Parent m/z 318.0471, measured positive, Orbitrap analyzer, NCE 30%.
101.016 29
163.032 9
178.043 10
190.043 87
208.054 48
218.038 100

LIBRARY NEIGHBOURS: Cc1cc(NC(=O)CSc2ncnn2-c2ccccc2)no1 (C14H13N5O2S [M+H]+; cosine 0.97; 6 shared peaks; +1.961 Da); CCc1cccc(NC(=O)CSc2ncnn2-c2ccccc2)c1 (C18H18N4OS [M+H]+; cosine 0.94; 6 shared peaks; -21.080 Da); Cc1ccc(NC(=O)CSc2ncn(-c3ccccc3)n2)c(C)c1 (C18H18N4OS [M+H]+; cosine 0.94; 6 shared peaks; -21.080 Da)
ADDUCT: [M+H]+
NEUTRAL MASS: 317.0405
CANDIDATE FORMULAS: C13H11N5OS2 (-2.1 ppm), C15H12ClN3OS (+2.7 ppm), C9H8FN5O7 (-3.0 ppm); 36 CHNOPSFCl formulas within 5 ppm
FORMULA: C13H11N5OS2
PRECURSOR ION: C13H12N5OS2+
SMILES: O=C(CSc1ncn(-c2ccccc2)n1)Nc1nccs1
